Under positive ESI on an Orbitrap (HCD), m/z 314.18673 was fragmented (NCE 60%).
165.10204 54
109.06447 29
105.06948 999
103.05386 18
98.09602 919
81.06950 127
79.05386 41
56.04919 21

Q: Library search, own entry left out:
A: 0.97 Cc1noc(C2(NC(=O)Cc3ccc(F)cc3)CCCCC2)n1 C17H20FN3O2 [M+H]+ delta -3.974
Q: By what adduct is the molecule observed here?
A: [M+H]+
Q: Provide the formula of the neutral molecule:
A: C18H23N3O2
Q: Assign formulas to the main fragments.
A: 165.10204 C9H13N2O+, 105.06948 C8H9+, 98.09602 C6H12N+, 81.06950 C6H9+, 79.05386 C6H7+
Q: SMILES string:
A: Cc1noc(C2(NC(=O)Cc3ccccc3C)CCCCC2)n1
